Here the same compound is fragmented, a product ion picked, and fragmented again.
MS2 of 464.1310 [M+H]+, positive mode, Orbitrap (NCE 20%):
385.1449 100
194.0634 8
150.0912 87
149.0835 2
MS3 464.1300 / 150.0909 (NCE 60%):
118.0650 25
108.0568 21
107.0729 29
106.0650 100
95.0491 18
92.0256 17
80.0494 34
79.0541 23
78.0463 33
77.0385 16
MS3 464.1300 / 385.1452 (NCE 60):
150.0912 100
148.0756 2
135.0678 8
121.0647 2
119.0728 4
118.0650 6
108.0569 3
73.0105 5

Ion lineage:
C21H26N3O5S2+, minus C12H14N2O4S2 gives C9H12NO+
C21H26N3O5S2+, minus CH3O2S gives C20H23N3O3S+
{"formula": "C21H25N3O5S2", "smiles": "COc1ccc(N(C(C)C(=O)NN=Cc2ccc(OC3CSC3)cc2)S(C)(=O)=O)cc1"}
